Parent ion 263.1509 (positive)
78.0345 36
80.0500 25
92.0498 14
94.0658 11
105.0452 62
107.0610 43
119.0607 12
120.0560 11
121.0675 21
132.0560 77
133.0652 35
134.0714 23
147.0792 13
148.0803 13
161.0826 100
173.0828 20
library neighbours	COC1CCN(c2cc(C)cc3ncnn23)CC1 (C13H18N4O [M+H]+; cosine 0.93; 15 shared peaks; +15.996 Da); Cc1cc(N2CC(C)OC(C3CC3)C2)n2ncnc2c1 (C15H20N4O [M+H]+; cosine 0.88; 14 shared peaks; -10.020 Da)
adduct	[M+H]+
neutral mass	262.1430
formula	C13H18N4O2
precursor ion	C13H19N4O2+
fragments	173.0828 C9H9N4+, 161.0826 C8H9N4+, 134.0714 C7H8N3+, 132.0560 C7H6N3+, 120.0560 C6H6N3+, 94.0658 C6H8N+, 80.0500 C5H6N+, 78.0345 C5H4N+
smiles	COCC1CN(c2cc(C)cc3ncnn23)CCO1
instrument	Bruker timsTOF Pro 2
collision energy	60 eV
ccs	161.9
